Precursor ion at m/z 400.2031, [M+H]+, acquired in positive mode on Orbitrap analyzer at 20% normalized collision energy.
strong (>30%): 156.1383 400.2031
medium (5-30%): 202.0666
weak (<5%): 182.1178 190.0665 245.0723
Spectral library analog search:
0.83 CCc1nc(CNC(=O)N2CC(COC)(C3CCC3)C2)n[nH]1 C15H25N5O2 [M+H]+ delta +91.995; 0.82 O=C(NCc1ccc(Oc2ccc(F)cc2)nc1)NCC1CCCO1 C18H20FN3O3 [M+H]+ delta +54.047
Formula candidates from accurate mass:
C22H26FN3O3 (0.0 ppm), C13H28F2N7O3P (-0.3 ppm), C17H29N5O4S (+4.5 ppm); 38 CHNOPSFCl formulas within 5 ppm
Candidate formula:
C22H26FN3O3
Assign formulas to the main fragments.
202.0666 C12H9FNO+; 182.1178 C10H16NO2+; 156.1383 C9H18NO+
Index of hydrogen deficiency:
11
Structure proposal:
O=C(NCc1ccc(Oc2cccnc2)c(F)c1)N1CCC(C2CCOCC2)C1
